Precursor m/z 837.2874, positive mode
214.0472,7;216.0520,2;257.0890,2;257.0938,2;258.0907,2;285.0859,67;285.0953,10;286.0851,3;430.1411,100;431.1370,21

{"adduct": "[2M+Na]+", "neutral_mass": "407.1481", "formula": "C22H21N3O5", "fragments": "214.0472 C10H9NNaO3+", "rdbe": "14", "smiles": "C(=O)(CN(C)C(=O)c1ccc2c(c1)C(=O)N(CC=C)C2=O)Nc1ccc(OC)cc1", "instrument": "Bruker timsTOF Pro 2", "collision_energy": "40 eV", "ccs": "281.5"}
